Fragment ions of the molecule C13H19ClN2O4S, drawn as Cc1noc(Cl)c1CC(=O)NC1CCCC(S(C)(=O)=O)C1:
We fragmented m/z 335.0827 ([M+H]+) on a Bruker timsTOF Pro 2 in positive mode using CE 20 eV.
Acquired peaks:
81.070:8[C6H9+] 130.005:6[C5H5ClNO+] 139.050:11[C6H7N2O2+] 161.063:4[C7H13O2S+] 175.027:21[C6H8ClN2O2+] 178.090:77[C7H16NO2S+] 219.113:5[C12H15N2O2+] 255.089:29[C12H16ClN2O2+] 335.082:100[C13H20ClN2O4S+]
CCS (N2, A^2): 170.9
